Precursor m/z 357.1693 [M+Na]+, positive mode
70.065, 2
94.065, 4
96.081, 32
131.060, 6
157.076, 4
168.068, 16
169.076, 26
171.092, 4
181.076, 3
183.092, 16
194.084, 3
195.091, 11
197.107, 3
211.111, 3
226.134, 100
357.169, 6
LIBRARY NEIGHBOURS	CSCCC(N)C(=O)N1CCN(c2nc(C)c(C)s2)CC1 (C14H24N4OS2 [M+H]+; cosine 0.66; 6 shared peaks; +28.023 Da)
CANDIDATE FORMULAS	C14H27ClF4N2 (+0.6 ppm), C9H25ClF2N8O (-2.1 ppm), C20H22N4O (+2.1 ppm), C18H27N2O2P (-2.8 ppm), C12H26N6O3S (+4.1 ppm); 18 CHNOPSFCl formulas within 5 ppm
FORMULA	C20H22N4O
FRAGMENTS	226.134 C14H16N3+; 169.076 C11H9N2+; 96.081 C6H10N+
GROUPS	tertiary amine; pyridine; piperidine
SMILES	c1cnc2nc(C3CCN(Cc4cc(C5CC5)on4)CC3)ccc2c1
NAME	2-{1-[(5-cyclopropyl-1,2-oxazol-3-yl)methyl]piperidin-4-yl}-1,8-naphthyridine
INSTRUMENT	Orbitrap ID-X, MSn scans merged into one pseudo-MS2
COLLISION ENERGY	merged NCE 20/30/40/60
